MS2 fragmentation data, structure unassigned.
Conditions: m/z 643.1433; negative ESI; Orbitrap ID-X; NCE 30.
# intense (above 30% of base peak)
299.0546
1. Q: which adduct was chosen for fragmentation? [M+Cl]-
2. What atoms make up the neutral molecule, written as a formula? C28H32O15
3. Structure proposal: Oc1ccc(-c2cc(=O)c3c(O)cc(OC4OC(CO)C(O)C(O)C4OC4OC(C)C(O)C(O)C4O)cc3o2)cc1OC
4. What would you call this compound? 7-O-[alpha-L-rhamnosyl-(1->2)-beta-D-glucosyl]chrysoeriol
5. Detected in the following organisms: Morinda morindoides
